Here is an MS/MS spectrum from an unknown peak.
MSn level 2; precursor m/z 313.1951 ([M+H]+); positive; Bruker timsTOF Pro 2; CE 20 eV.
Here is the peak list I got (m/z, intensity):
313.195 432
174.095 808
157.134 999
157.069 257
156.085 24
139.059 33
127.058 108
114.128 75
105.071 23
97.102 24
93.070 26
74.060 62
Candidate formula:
C16H28N2O2S
Can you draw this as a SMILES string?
CCC1(CNC(=O)NC2CCOC3(CCSC3)C2)CCC1
